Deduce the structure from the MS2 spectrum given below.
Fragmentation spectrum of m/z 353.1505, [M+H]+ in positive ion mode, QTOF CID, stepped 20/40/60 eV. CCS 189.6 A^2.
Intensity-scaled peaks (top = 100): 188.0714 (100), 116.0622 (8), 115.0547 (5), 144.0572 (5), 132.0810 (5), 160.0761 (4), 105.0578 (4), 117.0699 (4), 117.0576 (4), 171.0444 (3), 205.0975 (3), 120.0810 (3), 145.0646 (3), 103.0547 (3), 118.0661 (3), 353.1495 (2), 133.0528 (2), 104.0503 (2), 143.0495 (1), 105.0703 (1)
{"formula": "C20H20N2O4", "smiles": "CC(NC(=O)c1ccc2c(c1)CCCC(=O)N2)(C(=O)O)c1ccccc1"}
